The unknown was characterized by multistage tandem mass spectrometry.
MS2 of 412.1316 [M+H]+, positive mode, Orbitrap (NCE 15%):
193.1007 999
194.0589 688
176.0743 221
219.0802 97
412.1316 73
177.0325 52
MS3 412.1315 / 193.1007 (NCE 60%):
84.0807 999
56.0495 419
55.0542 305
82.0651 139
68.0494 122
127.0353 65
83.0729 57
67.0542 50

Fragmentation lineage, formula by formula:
C16H22F4N3O3S+, minus C9H5F4NO gives C7H17N2O2S+
- Determine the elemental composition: C16H21F4N3O3S
- Output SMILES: CCS(=O)(=O)N1CCC(NC(=O)NCc2ccc(F)cc2C(F)(F)F)CC1
